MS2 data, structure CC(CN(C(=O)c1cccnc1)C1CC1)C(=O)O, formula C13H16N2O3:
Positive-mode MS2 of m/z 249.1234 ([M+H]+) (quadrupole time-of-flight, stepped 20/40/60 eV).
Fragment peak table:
large [above 30% of base peak] at m/z 106.029 [C6H4NO+] / 249.124 [C13H17N2O3+].
medium [5-30%] at m/z 70.065 [C4H8N+] / 78.034 [C5H4N+] / 79.041 [C5H5N+] / 80.049 [C5H6N+] / 91.054 / 92.050 / 93.057 / 108.045 [C6H6NO+] / 117.057 / 118.065 / 119.063 / 120.081 / 124.040 [C6H6NO2+] / 146.060 [C9H8NO+] / 147.056 [C8H7N2O+] / 175.087 [C10H11N2O+].
small [below 5%] at m/z 134.061 [C8H8NO+] / 135.057 [C7H7N2O+].
Collision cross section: 156.0
